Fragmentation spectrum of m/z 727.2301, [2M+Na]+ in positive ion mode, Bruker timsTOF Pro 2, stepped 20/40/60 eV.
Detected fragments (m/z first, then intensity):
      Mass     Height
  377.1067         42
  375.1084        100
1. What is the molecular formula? C17H21ClN2O4
2. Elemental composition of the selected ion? C34H42Cl2N4NaO8+
